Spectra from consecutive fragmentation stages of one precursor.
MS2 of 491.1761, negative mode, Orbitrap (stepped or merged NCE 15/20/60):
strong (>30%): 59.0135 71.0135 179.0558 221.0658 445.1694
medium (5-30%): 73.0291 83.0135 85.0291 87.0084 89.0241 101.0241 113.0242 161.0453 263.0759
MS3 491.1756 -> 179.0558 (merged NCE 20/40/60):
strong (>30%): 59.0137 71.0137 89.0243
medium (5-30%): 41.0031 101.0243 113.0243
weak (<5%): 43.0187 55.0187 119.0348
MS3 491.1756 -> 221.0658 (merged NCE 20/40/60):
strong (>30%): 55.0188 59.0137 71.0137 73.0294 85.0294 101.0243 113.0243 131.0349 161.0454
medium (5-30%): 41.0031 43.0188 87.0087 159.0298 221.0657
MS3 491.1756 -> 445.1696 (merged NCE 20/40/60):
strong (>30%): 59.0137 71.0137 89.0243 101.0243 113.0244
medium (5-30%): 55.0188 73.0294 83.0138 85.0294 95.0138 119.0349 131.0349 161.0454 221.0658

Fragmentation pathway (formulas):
C21H31O13- -(C15H20O7)-> C6H11O6-
C21H31O13- -(C13H18O6)-> C8H13O7-
C21H31O13- -(CH2O2)-> C20H29O11-
Ion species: [M+HCOO]-
Molecular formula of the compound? C20H30O11
Annotation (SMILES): O1C(CO)C(O)C(O)C(O)C1OC1C(OCCc2ccccc2)OC(CO)C(O)C1O
Molecule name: Phenethyl sophoroside
